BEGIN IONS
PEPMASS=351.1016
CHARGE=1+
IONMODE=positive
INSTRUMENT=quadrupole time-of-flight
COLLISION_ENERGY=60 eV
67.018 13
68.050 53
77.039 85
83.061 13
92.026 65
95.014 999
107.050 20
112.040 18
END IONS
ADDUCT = [M+H]+
NEUTRAL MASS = 350.0936
FRAGMENTS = 95.014 C5H3O2+; 92.026 C6H4O+; 77.039 C6H5+; 68.050 C4H6N+
FORMULA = C16H18N2O5S
GROUPS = amide, methoxy, sulfonamide, benzene ring, piperazine, furan
SMILES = COc1cccc(S(=O)(=O)N2CCN(C(=O)c3ccco3)CC2)c1
